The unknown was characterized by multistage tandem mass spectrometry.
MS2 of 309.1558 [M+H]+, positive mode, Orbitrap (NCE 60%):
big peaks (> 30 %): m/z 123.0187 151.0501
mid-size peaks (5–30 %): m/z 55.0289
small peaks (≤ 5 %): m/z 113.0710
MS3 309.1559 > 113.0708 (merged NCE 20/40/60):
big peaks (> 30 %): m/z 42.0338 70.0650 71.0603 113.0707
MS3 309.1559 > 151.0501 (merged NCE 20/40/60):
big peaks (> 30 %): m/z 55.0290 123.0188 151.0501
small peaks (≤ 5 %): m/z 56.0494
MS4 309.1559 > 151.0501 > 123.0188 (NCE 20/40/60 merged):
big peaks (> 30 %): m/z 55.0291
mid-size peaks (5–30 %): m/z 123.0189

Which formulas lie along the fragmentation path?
C14H21N4O4+ -(C9H12N2O3)-> C5H9N2O+
C14H21N4O4+ -(C7H14N2O2)-> C7H7N2O2+ -(C2H4)-> C5H3N2O2+
1. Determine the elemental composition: C14H20N4O4
2. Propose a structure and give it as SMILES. O1CCCn2ncc(C(=O)N3CCN(C(=O)OCC)CC3)c21
